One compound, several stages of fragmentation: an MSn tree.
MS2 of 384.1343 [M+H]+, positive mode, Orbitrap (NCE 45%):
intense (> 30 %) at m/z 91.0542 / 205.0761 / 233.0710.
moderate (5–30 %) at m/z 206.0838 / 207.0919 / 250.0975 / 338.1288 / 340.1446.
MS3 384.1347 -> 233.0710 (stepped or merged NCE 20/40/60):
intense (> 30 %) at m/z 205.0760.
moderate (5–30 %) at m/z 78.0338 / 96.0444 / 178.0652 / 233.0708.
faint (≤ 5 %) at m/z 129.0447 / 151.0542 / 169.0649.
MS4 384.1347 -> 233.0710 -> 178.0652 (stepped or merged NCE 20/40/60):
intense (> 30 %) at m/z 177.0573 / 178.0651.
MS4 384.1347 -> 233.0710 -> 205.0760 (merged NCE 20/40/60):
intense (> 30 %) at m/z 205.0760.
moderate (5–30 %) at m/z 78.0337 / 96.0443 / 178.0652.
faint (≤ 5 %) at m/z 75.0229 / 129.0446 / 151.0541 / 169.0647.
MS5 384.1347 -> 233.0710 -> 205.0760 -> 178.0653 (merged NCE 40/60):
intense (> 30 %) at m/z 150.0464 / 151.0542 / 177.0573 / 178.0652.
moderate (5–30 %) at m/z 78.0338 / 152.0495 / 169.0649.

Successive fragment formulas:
C23H18N3O3+ -(C8H9NO2)-> C15H9N2O+ -(C2HNO)-> C13H8N+
C23H18N3O3+ -(C8H9NO2)-> C15H9N2O+ -(CO)-> C14H9N2+ -(CHN)-> C13H8N+
{"formula": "C23H17N3O3", "smiles": "O=C(NC(C(=O)O)c1ccccc1)c1cc(-c2ccccn2)nc2ccccc12"}
